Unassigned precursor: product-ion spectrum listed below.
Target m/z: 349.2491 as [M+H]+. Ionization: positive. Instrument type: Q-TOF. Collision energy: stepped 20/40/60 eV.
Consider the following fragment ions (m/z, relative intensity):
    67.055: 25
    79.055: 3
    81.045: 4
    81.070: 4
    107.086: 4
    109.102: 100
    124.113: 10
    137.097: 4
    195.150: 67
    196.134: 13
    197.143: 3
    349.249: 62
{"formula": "C20H32N2O3", "groups": "amide, methoxy, pyrrolidine", "smiles": "COCC(=O)N1CC2(CCC2)CC1CNC(=O)C12CCCC1CCC2"}
